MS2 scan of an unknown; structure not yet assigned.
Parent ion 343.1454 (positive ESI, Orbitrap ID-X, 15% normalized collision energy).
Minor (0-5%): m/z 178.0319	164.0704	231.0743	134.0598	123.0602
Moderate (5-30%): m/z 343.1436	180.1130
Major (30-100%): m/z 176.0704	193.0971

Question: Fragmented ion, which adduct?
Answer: [M+H]+
Question: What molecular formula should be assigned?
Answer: C19H19FN2O3
Question: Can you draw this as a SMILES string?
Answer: Cc1noc(C)c1-c1ccc(CNC(=O)CCc2ccccc2F)o1
